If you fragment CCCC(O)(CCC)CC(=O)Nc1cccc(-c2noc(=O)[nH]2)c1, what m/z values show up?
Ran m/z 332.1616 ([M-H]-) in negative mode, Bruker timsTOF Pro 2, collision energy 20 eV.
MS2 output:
(176.0470, 100) [C8H6N3O2-] (218.0568, 94) [C10H8N3O3-] (132.0561, 53) [C7H6N3-]
(332.1647, 12) [C17H22N3O4-] (175.0494, 3) (90.0344, 3) [C6H4N-]
